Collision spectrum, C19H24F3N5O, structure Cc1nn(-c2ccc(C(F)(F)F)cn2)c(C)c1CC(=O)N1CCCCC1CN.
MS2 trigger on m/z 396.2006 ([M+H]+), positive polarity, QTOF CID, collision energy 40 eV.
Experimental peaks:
ABUNDANT [>30%]: 254.0906	379.1757 | LESS ABUNDANT [5-30%]: 98.0973	282.0859	299.1125	396.2014 | LOW ABUNDANCE [<5%]: 79.0549	81.0707	115.1237	213.0642	378.1914
